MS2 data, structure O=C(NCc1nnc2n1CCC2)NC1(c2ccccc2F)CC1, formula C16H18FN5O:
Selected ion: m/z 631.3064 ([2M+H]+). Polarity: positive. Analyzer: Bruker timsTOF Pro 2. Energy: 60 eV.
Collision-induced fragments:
mass_to_charge <- c(139.099, 122.072, 110.072)
y <- c(1000, 435, 74)
Ion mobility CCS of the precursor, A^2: 238.8
